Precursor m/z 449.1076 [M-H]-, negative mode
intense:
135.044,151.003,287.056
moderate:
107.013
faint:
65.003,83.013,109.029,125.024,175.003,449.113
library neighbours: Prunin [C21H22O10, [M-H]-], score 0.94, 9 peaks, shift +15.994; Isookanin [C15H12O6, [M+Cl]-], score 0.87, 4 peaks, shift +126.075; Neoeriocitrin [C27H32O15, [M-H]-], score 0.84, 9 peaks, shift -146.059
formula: C21H22O11
fragments: 287.056 C15H11O6-; 151.003 C7H3O4-; 135.044 C8H7O2-
class: Flavonoids / Flavonoid glycosides
np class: Shikimates and Phenylpropanoids > Flavonoids > Flavanones
smiles: O=C1CC(c2ccc(O)c(O)c2)Oc2cc(OC3OC(CO)C(O)C(O)C3O)cc(O)c21
name: Eriodictyol-7-O-glucoside
reported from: Viscum coloratum, Viscum articulatum, Mentha x piperita, Coleogyne ramosissima, among others
instrument: Orbitrap ID-X
collision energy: merged NCE 20/30/60
